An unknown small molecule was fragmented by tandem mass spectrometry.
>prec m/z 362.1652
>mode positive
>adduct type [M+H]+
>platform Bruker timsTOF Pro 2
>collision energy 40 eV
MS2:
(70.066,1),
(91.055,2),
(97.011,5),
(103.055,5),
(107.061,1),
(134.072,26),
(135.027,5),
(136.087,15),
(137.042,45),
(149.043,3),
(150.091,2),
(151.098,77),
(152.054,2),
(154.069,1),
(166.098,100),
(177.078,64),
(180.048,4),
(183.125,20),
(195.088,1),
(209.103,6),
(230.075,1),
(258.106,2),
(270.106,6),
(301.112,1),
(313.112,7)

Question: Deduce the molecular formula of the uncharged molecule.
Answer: C17H23N5O2S
Question: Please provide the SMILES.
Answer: COCc1nc2n(n1)CCCC2NC(=O)N1CCCC1c1cccs1
